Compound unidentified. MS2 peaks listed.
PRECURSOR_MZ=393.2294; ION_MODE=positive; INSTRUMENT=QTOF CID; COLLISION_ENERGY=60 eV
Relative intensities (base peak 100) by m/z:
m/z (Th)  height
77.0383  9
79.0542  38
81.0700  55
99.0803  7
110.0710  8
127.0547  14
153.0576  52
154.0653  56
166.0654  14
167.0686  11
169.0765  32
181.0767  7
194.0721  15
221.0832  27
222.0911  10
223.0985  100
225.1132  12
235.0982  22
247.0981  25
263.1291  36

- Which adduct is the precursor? [M+H]+
- Give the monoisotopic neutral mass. 392.2212
- Calculated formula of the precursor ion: C23H29N4O2+
- Note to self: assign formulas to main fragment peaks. 223.0985 C13H11N4+; 81.0700 C6H9+; 79.0542 C6H7+
- What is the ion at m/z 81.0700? C6H9+
- Which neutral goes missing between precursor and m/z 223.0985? C10H18O2
- Which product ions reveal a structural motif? 77.0383 = phenyl
- Assigned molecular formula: C23H28N4O2
- From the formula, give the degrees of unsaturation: 12
- Functional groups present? methoxy, aniline nitrogen, benzene ring
- Molecular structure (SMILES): c1ccc2c(-c3nnc(N4CC(C)(OC)C4)n3CC3CCCCO3)cccc2c1
